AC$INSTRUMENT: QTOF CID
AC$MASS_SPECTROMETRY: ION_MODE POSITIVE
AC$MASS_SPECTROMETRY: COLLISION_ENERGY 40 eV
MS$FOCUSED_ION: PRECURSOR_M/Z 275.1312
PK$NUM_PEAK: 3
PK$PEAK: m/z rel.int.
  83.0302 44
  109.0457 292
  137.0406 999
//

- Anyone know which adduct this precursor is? [M+H]+
- What's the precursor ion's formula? C14H16FN4O+
- Identify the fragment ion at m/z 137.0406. C8H6FO+
- Structurally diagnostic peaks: 109.0457 = fluorobenzyl
- Elemental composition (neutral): C14H15FN4O
- Notes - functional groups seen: amide, benzene ring, aryl fluoride
- Predicted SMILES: O=C(Nc1nnc(C2CC2)n1C)c1cc(C)ccc1F
